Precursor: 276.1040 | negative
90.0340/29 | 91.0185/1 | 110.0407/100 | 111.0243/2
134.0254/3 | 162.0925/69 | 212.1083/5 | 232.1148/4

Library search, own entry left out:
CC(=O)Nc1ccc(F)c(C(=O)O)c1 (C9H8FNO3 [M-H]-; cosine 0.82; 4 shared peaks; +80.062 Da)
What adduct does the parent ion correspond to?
[M-H]-
Candidate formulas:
C15H16FNO3 (-0.5 ppm), C9H17FN5O2P (+3.2 ppm), C10H19F4NOS (-3.9 ppm), C10H20ClN5S (-5.5 ppm); 23 CHNOPSFCl formulas within 10 ppm
What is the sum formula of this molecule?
C15H16FNO3
Precursor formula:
C15H15FNO3-
Which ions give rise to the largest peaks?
232.1148 C14H15FNO-; 212.1083 C14H14NO-; 110.0407 C6H5FN-; 90.0340 C6H4N-
Observed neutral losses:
CO2 (carbon dioxide) to 232.1148
Please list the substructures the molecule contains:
carboxylic acid, amide, benzene ring, aryl fluoride
Assigned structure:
O=C(O)c1ccc(NC(=O)C2CC3CCC2C3)cc1F
Substance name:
4-{bicyclo[2.2.1]heptane-2-amido}-2-fluorobenzoic acid
MS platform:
Bruker timsTOF Pro 2
Energy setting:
60 eV
CCS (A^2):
175.3
